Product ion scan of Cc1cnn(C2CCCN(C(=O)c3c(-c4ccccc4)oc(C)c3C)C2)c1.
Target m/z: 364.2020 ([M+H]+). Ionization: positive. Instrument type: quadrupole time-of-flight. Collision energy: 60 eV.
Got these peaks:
77.039 25 C6H5+
105.034 100 C7H5O+
127.055 3 C10H7+
128.062 13 C10H8+
143.086 21 C11H11+
171.081 13 C12H11O+
199.076 47 C13H11O2+
Ion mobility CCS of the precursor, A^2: 187.4
